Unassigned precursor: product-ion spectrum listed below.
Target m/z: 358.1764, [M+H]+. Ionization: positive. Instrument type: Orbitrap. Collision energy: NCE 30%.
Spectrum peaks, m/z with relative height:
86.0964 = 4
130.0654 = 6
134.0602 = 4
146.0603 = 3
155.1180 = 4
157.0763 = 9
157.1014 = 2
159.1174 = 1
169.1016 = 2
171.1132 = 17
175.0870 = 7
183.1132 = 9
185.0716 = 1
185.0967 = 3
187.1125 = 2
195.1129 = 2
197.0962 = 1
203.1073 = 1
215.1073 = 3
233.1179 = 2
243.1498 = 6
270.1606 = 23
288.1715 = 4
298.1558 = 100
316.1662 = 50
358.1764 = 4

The [M+H]+ assignment implies a neutral mass of 358.1764 - 1.0073 = 357.1691 Da.
The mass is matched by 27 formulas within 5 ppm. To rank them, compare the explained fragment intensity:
C19H23N3O4 +0.7 ppm, 100%
C13H24N7O3P +3.6 ppm, 100%
C14H24ClN7O2 +3.1 ppm, 93%
Result: C19H23N3O4 (+0.7 ppm, RDBE 10). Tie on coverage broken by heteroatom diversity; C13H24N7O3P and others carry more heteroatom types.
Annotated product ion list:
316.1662 C17H22N3O3+, loss of ketene (C2H2O)
298.1558 C17H20N3O2+, loss of C2H4O2
270.1606 C16H20N3O+, loss of C3H4O3
243.1498 C15H19N2O+, loss of C4H5NO3
183.1132 C9H15N2O2+, loss of C10H9NO2
175.0870 C10H11N2O+, loss of C9H13NO3
171.1132 C8H15N2O2+, loss of C11H9NO2
157.0763 C10H9N2+, loss of C9H15NO4
130.0654 C9H8N+, loss of C10H16N2O4
Interpreted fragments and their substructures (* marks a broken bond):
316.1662 *N1c2ccccc2C2(O)CC3C(=O)NC(CC(C)C)C(=O)N3C12
298.1558 *N1c2ccccc2C2(*)CC3C(=O)NC(CC(C)C)C(=O)N3C12
183.1132 *CC1C(=O)NC(CC(C)C)C(=O)N1*
171.1132 *C1C(=O)NC(CC(C)C)C(=O)N1*
What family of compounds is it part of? Organoheterocyclic compounds > Indoles and derivatives > Pyrroloindoles
Name: Protubonine A; Formula: C19H23N3O4; SMILES: CC(=O)N1c2ccccc2C2(O)CC3C(=O)NC(CC(C)C)C(=O)N3C12
Stereo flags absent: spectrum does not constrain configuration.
